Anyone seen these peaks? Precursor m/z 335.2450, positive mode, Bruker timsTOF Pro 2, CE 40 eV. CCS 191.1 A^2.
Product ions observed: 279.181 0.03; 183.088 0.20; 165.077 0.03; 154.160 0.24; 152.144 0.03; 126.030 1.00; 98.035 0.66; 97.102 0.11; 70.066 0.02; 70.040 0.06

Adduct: [M+H]+
Formula: C18H30N4O2
Groups: amide
Smiles: CC1CCC(N(C(=O)Cn2cnn(C(C)(C)C)c2=O)C2CC2)CC1
Name: 2-(1-tert-butyl-5-oxo-4,5-dihydro-1H-1,2,4-triazol-4-yl)-N-cyclopropyl-N-(4-methylcyclohexyl)acetamide
